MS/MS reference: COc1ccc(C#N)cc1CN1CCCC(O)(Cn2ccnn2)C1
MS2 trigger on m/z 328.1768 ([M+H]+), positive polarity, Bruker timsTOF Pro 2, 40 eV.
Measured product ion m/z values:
big peaks:
116.0501 146.0607
mid-size peaks:
89.0393 96.0815 118.0657 144.0543 243.1497
small peaks:
85.0657 91.0548 114.0919 227.1191 241.1341
